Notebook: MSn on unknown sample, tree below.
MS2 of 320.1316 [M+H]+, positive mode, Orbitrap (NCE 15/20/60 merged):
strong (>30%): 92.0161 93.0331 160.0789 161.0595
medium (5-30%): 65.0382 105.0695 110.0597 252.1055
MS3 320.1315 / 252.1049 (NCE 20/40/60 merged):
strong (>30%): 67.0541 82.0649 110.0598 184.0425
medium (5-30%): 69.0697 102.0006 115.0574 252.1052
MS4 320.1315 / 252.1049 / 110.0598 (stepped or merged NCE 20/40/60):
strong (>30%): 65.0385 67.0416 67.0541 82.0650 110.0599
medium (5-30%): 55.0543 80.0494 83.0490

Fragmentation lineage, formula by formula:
C17H22NO3S+, minus C4H4O gives C13H18NO2S+, minus C7H10OS gives C6H8NO+
1. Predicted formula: C17H21NO3S
2. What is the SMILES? O=C(CSC1CCCC1)NCC(c1ccco1)c1ccco1
